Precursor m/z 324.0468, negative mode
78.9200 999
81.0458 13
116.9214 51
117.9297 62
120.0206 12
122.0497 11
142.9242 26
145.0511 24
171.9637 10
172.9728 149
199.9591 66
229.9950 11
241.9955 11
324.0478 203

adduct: [M-H]-
neutral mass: 325.0538
formula: C12H16BrN5O
diagnostic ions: 78.9200 = bromide
smiles: CCc1n[nH]c(C(=O)N(C)Cc2nccn2C)c1Br
instrument: Bruker timsTOF Pro 2
collision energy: 40 eV
ccs: 165.1
